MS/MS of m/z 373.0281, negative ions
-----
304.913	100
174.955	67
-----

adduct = [M+Cl]-
neutral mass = 338.0589
candidate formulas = C16H16Cl2N2O2 (-0.5 ppm), C11H12F6O5 (-0.6 ppm), C7H11F5N6O2S (+0.8 ppm), C14H11F5O4 (+2.8 ppm), C11H16Cl2F4N2O (+3.3 ppm); 60 CHNOPSFCl formulas within 5 ppm
formula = C16H16Cl2N2O2
instrument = Orbitrap ID-X
collision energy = NCE 20%
